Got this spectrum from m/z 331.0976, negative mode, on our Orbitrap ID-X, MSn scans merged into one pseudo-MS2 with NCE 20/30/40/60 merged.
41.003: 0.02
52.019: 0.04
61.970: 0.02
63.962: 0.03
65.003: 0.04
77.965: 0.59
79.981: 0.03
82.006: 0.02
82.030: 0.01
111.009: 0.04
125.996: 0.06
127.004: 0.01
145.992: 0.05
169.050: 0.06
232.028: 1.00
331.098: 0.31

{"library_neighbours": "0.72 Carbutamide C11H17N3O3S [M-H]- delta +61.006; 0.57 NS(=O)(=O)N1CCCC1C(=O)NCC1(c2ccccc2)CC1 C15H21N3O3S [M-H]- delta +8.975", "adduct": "[M-H]-", "candidate_formulas": "C9H17ClN10S (+0.6 ppm), C13H20N2O6S (+2.0 ppm), C11H22FO8P (+3.7 ppm), C13H21Cl2F3N2 (+4.5 ppm); 42 CHNOPSFCl formulas within 5 ppm", "formula": "C13H20N2O6S", "smiles": "CCCCNC(=O)NS(=O)(=O)c1ccc(C(=O)OC(C)C)o1"}
